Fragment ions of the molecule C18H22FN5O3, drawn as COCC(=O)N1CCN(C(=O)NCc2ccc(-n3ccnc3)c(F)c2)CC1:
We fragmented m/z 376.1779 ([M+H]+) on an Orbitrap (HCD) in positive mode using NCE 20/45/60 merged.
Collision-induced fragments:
45.033 24 C2H5O+
56.013 27 C2H2NO+
56.049 28 C3H6N+
99.092 33 C5H11N2+
116.071 35 C5H10NO2+
125.071 135 C6H9N2O+
148.056 114
159.113 35 C7H15N2O2+
175.067 179 C10H8FN2+
176.074 239 C10H9FN2+
218.072 999 C11H9FN3O+
376.178 347 C18H23FN5O3+
